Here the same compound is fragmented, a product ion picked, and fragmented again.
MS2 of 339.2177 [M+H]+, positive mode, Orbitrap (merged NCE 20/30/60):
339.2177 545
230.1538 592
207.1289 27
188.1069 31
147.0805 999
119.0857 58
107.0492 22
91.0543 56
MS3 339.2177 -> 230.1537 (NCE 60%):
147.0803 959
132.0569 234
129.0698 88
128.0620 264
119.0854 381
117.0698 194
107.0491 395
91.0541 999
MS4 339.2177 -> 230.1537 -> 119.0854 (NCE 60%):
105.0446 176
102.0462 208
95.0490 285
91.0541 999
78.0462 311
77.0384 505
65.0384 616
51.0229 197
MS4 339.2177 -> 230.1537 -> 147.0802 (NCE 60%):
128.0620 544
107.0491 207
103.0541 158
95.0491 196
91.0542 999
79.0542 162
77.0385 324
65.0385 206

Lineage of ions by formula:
C20H27N4O+ -(C5H7N3)-> C15H20NO+ -(C6H9NO)-> C9H11+
C20H27N4O+ -(C5H7N3)-> C15H20NO+ -(C5H9N)-> C10H11O+
What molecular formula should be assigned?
C20H26N4O
Identify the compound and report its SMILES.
CN(c1ccncn1)C1CCN(CCc2ccc3c(c2)CCO3)CC1
